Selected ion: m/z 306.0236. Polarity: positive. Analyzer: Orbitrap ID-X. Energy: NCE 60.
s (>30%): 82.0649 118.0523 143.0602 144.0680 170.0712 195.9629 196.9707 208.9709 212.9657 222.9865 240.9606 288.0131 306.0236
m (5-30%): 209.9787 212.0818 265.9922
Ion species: [M+H]+
What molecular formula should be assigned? C13H12BrN3O
Annotated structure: C1(N2CCn3c(c(Br)c4ncccc43)C2=O)CC1
